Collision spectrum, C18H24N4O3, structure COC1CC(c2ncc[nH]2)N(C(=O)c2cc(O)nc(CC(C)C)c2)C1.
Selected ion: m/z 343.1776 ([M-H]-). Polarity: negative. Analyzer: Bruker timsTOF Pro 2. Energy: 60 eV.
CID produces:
105.0456 100 C6H5N2-
107.0378 17
108.0448 21 C6H6NO-
117.0454 21 C7H5N2-
122.0974 79 C8H12N-
132.0330 21 C7H4N2O-
133.0413 28 C7H5N2O-
150.0925 23 C9H12NO-
161.0355 58 C8H5N2O2-
175.0876 28 C10H11N2O-
187.0516 16 C10H7N2O2-
188.0612 13
